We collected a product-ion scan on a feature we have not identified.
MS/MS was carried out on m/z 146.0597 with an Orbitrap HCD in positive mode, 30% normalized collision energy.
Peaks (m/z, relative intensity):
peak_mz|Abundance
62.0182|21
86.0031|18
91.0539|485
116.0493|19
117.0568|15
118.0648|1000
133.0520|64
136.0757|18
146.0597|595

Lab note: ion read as [M+H-H2O]+, so M = 146.0597 + 17.0033 = 163.0630 Da.
Even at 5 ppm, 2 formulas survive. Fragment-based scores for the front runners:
C9H9NO2 -2.1 ppm, 97%
Going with C9H9NO2 here - most fragments fit it, -2.1 ppm off, RDBE 6.
Here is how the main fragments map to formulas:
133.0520 C8H7NO+, loss of CH
118.0648 C8H8N+, loss of carbon monoxide (CO)
91.0539 C7H7+, loss of C2HNO; benzyl/tropylium
Substructures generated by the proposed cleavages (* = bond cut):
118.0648 *c1cccc2c1NCC2
Candidate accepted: O=C(O)c1cccc2c1NCC2, C9H9NO2.
